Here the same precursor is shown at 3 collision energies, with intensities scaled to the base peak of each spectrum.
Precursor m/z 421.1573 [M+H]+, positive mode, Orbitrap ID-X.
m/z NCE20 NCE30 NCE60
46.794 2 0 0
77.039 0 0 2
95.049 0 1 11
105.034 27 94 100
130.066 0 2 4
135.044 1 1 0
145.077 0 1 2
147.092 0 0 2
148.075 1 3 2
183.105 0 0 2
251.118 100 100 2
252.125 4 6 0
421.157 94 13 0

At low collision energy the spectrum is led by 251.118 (C16H15N2O+); at high energy, 105.034 (C7H5O+) takes over.
{"formula": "C24H24N2O3S", "smiles": "c1c(NS(=O)(=O)c2cc(C)ccc2C)ccc2c1CCCN2C(=O)c1ccccc1", "name": "N-(1-benzoyl-1,2,3,4-tetrahydroquinolin-6-yl)-2,5-dimethylbenzene-1-sulfonamide"}
